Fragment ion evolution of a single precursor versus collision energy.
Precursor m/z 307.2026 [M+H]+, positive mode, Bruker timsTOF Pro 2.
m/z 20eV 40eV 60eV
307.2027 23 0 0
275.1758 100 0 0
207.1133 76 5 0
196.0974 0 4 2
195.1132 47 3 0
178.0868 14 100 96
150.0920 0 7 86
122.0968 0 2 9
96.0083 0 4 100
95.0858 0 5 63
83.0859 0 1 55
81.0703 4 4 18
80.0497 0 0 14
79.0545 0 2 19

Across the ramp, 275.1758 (C16H23N2O2+) is the base peak at the low end and 96.0083 (C4H2NO2+) at the high end.
{"fragments": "275.1758 C16H23N2O2+, 207.1133 C11H15N2O2+, 195.1132 C10H15N2O2+, 178.0868 C10H12NO2+, 150.0920 C9H12NO+, 96.0083 C4H2NO2+, 95.0858 C7H11+, 83.0859 C6H11+", "formula": "C17H26N2O3", "smiles": "COC1(C)CCN(C(=O)c2coc(C3CCCCC3)n2)CC1"}
